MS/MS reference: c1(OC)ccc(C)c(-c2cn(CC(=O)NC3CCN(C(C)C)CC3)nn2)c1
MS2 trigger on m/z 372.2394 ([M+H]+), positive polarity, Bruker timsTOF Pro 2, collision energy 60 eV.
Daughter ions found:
# major [above 30% of base peak]
110.097, 82.065, 112.076, 126.091, 169.134
# moderate [5-30%]
70.065, 98.060, 84.081, 72.081, 80.050, 124.113, 127.123, 67.042, 86.097
# minor [below 5%]
126.128, 68.050
Ion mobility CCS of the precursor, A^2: 200.8
